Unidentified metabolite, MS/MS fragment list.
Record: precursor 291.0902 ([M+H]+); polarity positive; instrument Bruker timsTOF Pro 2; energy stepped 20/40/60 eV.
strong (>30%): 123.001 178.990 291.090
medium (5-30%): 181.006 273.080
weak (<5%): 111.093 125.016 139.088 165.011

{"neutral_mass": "290.0822", "precursor_ion": "C15H16ClN2O2+", "fragments": "181.006 C9H6ClO2+, 178.990 C9H4ClO2+, 123.001 C7H4Cl+", "diagnostic_ions": "125.016 = chlorobenzyl", "formula": "C15H15ClN2O2", "rdbe": "9", "groups": "amide, secondary amine, benzene ring, pyrrolidine, furan, aryl chloride", "smiles": "O=C(c1cc2cc(Cl)ccc2o1)N1CC2CNCC2C1"}
